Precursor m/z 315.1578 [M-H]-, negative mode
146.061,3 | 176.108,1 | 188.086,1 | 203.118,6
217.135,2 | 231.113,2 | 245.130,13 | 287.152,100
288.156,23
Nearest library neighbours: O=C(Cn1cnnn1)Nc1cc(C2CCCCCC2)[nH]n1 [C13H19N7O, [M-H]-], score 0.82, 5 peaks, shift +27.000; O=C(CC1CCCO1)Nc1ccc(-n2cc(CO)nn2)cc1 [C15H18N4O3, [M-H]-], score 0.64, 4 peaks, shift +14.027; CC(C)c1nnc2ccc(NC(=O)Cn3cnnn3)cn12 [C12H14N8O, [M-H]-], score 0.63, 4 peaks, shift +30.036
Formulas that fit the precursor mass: C15H20N6O2 (+1.0 ppm), C9H26Cl2N8 (-2.1 ppm), C20H25FS (-3.2 ppm), C10H21ClN10 (+3.7 ppm), C17H26F2OS (-6.9 ppm); 31 CHNOPSFCl formulas within 10 ppm
What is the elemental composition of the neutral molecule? C15H20N6O2
Suggested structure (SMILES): CCC(C)NC(=O)c1ccc(CNC(=O)Cn2cnnn2)cc1
Instrument: Bruker timsTOF Pro 2
Energy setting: 20 eV
CCS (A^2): 188.7
